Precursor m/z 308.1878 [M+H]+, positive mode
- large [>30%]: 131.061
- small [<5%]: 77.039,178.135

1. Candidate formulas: C15H22FN5O (-1.0 ppm), C18H21N5 (+2.7 ppm), C14H29NO4S (-3.9 ppm), C15H27F2NOS (+7.8 ppm); 16 CHNOPSFCl formulas within 10 ppm
2. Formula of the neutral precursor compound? C18H21N5
3. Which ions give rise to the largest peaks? 131.061 C8H7N2+
4. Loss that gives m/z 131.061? C10H15N3
5. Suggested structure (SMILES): c1cc(CN2CCN(Cc3ccncc3)CC2)c2[nH]ncc2c1
6. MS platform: Bruker timsTOF Pro 2
7. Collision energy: 40 eV
8. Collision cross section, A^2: 177.6
